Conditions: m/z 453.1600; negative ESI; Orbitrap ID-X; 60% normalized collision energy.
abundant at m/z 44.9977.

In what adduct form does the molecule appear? [M+HCOO]-
Best-fit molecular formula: C22H24N4O2S
Best-matching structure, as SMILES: COc1ccccc1-c1ccc(N2CCC(NC(=O)Cc3ccsc3)CC2)nn1
